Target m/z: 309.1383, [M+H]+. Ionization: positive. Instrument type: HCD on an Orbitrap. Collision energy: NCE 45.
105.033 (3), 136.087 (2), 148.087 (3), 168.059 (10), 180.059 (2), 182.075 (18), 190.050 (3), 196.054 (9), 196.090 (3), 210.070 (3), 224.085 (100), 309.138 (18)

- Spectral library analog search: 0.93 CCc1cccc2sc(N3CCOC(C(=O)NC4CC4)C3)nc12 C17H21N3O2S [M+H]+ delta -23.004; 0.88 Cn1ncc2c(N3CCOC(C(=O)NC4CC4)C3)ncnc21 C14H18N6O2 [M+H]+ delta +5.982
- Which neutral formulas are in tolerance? C12H14F2N8 (+0.2 ppm), C14H20N4O2S (+1.1 ppm), C13H22ClFN2O3 (+2.4 ppm); 17 CHNOPSFCl formulas within 5 ppm
- Proposed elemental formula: C14H20N4O2S
- Formula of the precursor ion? C14H21N4O2S+
- Assign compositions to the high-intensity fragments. 224.085 C10H14N3OS+, 196.054 C8H10N3OS+, 182.075 C8H12N3S+, 168.059 C7H10N3S+, 148.087 C8H10N3+
- Which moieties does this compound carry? amide, thioether, morpholine, pyrimidine
- Give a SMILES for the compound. CSc1nc(C)cc(N2CCOC(C(=O)NC3CC3)C2)n1
- Identity: N-cyclopropyl-4-[6-methyl-2-(methylsulfanyl)pyrimidin-4-yl]morpholine-2-carboxamide
